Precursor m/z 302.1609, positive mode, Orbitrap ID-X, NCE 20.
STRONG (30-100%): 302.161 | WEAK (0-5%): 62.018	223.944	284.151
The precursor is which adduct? [M+H]+. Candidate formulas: C15H19N5O2 (-0.8 ppm), C10H20ClN9 (+2.0 ppm), C10H22F3N5S (-3.9 ppm); 12 CHNOPSFCl formulas within 5 ppm. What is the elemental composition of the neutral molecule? C15H19N5O2.
